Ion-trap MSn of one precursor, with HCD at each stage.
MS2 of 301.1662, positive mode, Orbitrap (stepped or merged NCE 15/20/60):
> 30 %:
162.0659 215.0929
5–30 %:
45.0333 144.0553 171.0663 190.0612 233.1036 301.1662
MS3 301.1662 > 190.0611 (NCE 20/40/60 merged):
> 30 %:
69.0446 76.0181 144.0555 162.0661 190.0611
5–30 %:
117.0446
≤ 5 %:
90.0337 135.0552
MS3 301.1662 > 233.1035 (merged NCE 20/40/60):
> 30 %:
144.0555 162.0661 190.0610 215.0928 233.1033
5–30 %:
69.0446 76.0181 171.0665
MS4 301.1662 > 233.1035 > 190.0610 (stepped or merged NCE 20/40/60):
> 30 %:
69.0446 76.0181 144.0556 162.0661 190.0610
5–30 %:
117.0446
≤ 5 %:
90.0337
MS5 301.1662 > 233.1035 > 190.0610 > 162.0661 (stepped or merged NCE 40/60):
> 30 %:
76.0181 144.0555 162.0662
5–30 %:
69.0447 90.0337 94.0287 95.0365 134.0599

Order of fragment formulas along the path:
C16H21N4O2+ -(C5H8)-> C11H13N4O2+ -(C2H5N)-> C9H8N3O2+ -(CO)-> C8H8N3O+
Name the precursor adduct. [M+H]+. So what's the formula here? C16H20N4O2. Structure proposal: CCC1(C)COCCN1C(=O)c1cc(-n2cccn2)ccn1.
